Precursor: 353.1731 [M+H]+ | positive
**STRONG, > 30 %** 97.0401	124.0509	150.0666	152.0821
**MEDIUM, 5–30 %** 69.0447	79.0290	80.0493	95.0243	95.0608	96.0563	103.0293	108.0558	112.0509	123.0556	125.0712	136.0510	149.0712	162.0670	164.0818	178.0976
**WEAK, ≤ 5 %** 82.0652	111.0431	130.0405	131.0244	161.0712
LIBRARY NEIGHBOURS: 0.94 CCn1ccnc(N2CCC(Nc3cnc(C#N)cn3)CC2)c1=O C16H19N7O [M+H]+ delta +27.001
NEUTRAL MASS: 352.1648
FORMULA: C18H20N6O2
SMILES: CCn1ccnc(N2CCC(NC(=O)c3ccc(C#N)cn3)CC2)c1=O
INSTRUMENT: Bruker timsTOF Pro 2
COLLISION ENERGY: 60 eV
CCS: 190.9
